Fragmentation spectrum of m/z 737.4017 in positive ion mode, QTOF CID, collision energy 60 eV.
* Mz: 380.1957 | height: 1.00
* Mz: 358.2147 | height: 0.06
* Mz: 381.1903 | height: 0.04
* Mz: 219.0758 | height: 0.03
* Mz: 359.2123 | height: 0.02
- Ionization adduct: [2M+Na]+
- Calculate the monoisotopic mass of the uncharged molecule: 357.2052
- Empirical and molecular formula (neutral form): C20H27N3O3
- What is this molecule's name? N-[3-(decahydroisoquinoline-2-carbonyl)-5-acetamidophenyl]acetamide
- Candidate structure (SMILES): CC(=O)Nc1cc(NC(C)=O)cc(C(=O)N2CCC3CCCCC3C2)c1
